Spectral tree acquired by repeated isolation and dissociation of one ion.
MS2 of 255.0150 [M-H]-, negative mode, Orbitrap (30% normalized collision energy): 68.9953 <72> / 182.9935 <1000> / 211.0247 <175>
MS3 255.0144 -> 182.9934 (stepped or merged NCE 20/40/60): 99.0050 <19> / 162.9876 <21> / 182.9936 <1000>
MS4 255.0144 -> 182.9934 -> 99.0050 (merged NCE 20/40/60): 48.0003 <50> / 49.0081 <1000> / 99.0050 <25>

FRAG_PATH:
C8H7ClF3N2O2- -(C3H4O2)-> C5H3ClF3N2-
{"formula": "C8H8ClF3N2O2", "smiles": "Cc1c(Cl)c(C(F)(F)F)nn1C(C)C(=O)O"}
